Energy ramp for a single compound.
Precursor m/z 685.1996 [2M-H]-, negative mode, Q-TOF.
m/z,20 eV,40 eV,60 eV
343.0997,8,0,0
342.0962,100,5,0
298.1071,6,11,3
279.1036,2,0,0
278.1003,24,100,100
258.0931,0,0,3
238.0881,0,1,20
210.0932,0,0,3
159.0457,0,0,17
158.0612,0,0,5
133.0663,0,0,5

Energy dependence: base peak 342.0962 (C16H15F3NO4-) at low CE -> 278.1003 (C15H14F2NO2-) at high CE.
1. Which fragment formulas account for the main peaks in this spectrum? 342.0962 C16H15F3NO4-; 278.1003 C15H14F2NO2-; 159.0457 C10H7O2-
2. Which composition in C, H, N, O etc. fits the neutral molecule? C16H16F3NO4
3. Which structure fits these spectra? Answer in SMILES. O=C(C1CCOc2ccccc21)N1CCC(C(=O)O)(C(F)(F)F)C1
